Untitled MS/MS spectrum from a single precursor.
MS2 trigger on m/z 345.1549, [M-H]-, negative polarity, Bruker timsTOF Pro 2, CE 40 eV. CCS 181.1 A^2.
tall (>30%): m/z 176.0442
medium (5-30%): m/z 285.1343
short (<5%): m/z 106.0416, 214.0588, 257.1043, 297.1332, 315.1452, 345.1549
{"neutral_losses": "CH2O (formaldehyde) to 315.1452", "formula": "C15H21F3N4O2", "groups": "alcohol, tertiary amine, morpholine, pyrrolidine, pyrimidine, trifluoromethyl", "smiles": "N(CC1(CO)COCC2CCCN21)c1nc(C)cc(C(F)(F)F)n1"}
